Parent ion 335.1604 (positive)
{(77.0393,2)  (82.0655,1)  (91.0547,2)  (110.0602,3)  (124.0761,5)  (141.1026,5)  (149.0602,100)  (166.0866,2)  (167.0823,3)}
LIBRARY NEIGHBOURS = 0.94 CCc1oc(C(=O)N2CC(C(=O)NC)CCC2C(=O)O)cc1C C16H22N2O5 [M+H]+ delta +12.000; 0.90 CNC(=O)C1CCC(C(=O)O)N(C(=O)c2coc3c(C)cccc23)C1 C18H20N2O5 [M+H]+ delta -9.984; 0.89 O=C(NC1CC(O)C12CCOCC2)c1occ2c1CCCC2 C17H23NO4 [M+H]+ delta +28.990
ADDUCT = [M+H]+
CANDIDATE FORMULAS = C17H22N2O5 (+0.8 ppm), C12H25F3N2O3S (-2.0 ppm), C12H23ClN6O3 (+3.3 ppm); 50 CHNOPSFCl formulas within 10 ppm
FORMULA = C17H22N2O5
FRAGMENTS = 149.0602 C9H9O2+, 141.1026 C7H13N2O+, 124.0761 C7H10NO+, 110.0602 C6H8NO+
SMILES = CNC(=O)C1CCC(C(=O)O)N(C(=O)c2occ3c2CCCC3)C1
INSTRUMENT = Bruker timsTOF Pro 2
COLLISION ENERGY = 40 eV
CCS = 175.2
